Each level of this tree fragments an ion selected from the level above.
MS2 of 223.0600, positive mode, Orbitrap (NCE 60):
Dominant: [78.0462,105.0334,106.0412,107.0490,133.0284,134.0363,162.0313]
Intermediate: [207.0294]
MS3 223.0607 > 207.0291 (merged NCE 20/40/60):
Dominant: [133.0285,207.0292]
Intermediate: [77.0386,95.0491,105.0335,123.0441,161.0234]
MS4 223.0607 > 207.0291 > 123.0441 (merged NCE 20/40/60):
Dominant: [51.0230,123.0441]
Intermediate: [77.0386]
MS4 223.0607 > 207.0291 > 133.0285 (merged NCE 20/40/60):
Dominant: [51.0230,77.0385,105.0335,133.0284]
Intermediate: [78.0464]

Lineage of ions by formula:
C11H11O5+ -(CH4)-> C10H7O5+ -(C2H2O3)-> C8H5O2+
What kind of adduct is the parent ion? [M+H]+
Give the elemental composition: C11H10O5
What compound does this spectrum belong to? Fraxidin
Connectivity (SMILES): COc1cc2ccc(=O)oc2c(O)c1OC
